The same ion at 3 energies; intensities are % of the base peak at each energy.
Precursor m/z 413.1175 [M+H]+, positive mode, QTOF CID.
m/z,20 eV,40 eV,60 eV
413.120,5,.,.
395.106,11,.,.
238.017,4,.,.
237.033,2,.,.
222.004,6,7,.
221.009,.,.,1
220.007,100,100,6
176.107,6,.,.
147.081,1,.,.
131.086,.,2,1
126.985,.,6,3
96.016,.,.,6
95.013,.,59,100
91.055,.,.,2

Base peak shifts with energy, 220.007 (C10H6NO3S+) first, then 95.013 (C5H3O2+) at the top of the ramp.
Which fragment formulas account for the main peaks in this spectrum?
395.106 C21H19N2O4S+; 220.007 C10H6NO3S+; 95.013 C5H3O2+
Empirical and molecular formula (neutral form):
C21H20N2O5S
Output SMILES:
Cc1ccc(CC(CNC(=O)c2ccc(NC(=O)c3ccco3)s2)C(=O)O)cc1
